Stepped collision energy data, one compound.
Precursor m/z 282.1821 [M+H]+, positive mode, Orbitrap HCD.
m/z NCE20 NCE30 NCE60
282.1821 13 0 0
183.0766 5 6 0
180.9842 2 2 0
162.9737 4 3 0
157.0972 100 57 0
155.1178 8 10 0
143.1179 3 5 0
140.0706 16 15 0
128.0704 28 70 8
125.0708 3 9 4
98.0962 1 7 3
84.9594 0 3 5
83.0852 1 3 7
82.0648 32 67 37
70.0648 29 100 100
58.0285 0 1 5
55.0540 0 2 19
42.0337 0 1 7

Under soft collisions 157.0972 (C7H13N2O2+) leads; under hard collisions 70.0648 (C4H8N+) leads.
Question: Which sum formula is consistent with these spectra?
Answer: C14H23N3O3
Question: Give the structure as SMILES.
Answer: C1CCCCC1NC(=O)N1CCC2(CC1)NC(=O)CO2
Question: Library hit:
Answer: N-cyclohexyl-3-oxo-1-oxa-4,8-diazaspiro[4.5]decane-8-carboxamide
